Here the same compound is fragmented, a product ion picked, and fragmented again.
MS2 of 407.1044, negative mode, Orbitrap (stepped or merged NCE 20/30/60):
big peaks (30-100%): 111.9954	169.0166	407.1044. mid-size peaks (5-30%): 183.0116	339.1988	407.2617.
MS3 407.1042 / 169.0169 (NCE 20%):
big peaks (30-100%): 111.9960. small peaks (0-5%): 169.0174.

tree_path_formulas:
C19H21Cl2N4O2-, minus C12H15ClN2O gives C7H6ClN2O-
Question: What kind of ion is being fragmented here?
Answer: [M-H]-
Question: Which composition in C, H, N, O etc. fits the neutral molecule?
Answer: C19H22Cl2N4O2
Question: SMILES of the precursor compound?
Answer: CC(C)CC(CN(C)C(=O)c1ccncc1Cl)NC(=O)c1ccncc1Cl
